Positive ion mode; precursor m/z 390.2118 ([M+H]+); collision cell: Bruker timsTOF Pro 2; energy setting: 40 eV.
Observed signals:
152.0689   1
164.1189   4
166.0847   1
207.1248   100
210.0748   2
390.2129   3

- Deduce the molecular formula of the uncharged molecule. C17H26F3N5O2
- Canonical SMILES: COC1(C(F)(F)F)CCN(C(=O)NC2CCc3nnc(C(C)C)n3C2)CC1
